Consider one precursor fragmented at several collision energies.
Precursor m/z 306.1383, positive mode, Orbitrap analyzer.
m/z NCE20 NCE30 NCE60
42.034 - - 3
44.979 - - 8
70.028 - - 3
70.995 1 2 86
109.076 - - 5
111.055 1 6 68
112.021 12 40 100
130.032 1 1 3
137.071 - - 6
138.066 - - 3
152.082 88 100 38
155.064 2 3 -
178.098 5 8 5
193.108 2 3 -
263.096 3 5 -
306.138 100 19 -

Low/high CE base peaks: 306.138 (C14H20N5OS+) / 112.021 (C5H6NS+).
Q: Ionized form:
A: [M+H]+
Q: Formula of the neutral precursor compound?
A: C14H19N5OS
Q: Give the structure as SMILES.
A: COc1cc(N2CCN(Cc3csc(C)n3)CC2)ncn1
